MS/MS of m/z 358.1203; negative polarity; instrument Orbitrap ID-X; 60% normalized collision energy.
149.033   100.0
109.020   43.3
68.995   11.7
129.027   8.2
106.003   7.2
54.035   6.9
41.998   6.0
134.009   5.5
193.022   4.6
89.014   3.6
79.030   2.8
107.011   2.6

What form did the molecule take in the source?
[M-H]-
Top-ranked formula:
C16H20F3N3OS
Q: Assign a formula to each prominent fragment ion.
149.033 C5H4F3N2-; 109.020 C5H2FN2-; 68.995 CF3-
Seeing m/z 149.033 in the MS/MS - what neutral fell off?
C11H15NOS
Propose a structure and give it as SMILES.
c1(C(C)CC(C)C)sccc1NC(=O)c1cn(C)nc1C(F)(F)F
Library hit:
Penthiopyrad
